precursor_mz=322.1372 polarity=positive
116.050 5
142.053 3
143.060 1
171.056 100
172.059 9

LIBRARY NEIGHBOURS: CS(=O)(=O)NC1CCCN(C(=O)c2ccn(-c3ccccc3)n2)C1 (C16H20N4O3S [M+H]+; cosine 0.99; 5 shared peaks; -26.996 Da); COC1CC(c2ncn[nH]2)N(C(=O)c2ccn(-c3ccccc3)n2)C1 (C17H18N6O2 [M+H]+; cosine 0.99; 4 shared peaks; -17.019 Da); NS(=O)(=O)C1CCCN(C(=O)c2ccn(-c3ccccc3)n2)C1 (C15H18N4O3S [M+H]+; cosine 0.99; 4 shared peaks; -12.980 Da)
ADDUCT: [M+H]+
NEUTRAL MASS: 321.1289
FORMULA: C16H17F2N3O2
PRECURSOR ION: C16H18F2N3O2+
SMILES: O=C(c1ccn(-c2ccccc2)n1)N1CCC(O)(C(F)F)CC1
INSTRUMENT: Bruker timsTOF Pro 2
COLLISION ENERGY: 40 eV
CCS: 172.1
